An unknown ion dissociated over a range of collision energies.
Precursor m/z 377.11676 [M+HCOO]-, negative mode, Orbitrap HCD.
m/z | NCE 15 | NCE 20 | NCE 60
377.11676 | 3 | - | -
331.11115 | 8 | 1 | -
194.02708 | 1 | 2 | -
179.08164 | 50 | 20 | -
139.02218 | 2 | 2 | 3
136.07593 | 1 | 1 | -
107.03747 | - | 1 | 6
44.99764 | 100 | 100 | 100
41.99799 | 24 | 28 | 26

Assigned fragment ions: 41.99799 CNO-. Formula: C17H20N2O3S. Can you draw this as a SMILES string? CCOc1ccc(NC(=O)NCCc2ccc(C(C)=O)s2)cc1.
